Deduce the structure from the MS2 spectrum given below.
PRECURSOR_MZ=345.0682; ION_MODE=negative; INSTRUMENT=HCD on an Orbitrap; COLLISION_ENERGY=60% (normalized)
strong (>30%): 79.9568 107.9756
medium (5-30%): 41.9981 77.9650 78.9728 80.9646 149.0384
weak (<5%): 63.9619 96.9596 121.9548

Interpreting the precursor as [M-H]- gives M = 345.0682 + 1.0073, i.e. 346.0755 Da.
Note: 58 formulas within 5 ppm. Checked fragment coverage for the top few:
C14H19ClN2O4S +0.2 ppm, 100%
C13H19N2O5PS +0.7 ppm, 100%
C9H16F2N4O6S -1.1 ppm, 100%
C13H19N2O5PS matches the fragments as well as C14H19ClN2O4S; still, the formula is C14H19ClN2O4S (+0.2 ppm, RDBE 6).
Here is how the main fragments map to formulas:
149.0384 C4H9N2O2S-, loss of C10H9ClO2
79.9568 O3S-, loss of C14H18ClN2O
78.9728 HNO2S-, loss of C14H17ClNO2
77.9650 NO2S-, loss of C14H18ClNO2
Suggested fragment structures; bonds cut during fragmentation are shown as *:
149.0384 *NS(=O)(=O)N1CCCC1
78.9728 *NS(*)(=O)=O
77.9650 *NS(*)(=O)=O
All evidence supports C14H19ClN2O4S with the connectivity O=C(O)C(CNS(=O)(=O)N1CCCC1)Cc1ccc(Cl)cc1.
Some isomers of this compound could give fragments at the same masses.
